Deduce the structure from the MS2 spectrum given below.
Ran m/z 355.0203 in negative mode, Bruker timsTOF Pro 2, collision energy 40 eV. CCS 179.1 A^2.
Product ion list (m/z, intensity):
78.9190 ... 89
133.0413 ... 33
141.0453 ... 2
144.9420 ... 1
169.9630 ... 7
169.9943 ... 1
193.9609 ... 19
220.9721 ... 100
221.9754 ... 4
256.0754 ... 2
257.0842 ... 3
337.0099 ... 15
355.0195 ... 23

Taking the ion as [M-H]-, the neutral mass is 355.0203 + 1.0073 = 356.0276 Da.
The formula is C16H13BrN4O (+0.9 ppm, RDBE 12).
Fragment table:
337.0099 C16H10BrN4-, loss of water (H2O)
220.9721 C9H6BrN2-, loss of C7H6N2O
133.0413 C7H5N2O-, loss of C9H7BrN2
78.9190 Br-, loss of C16H12N4O; bromide
The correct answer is 4-(4-bromo-1H-pyrazol-1-yl)-N-(2-methylpyridin-3-yl)benzamide, C16H13BrN4O, SMILES Cc1ncccc1NC(=O)c1ccc(-n2cc(Br)cn2)cc1.
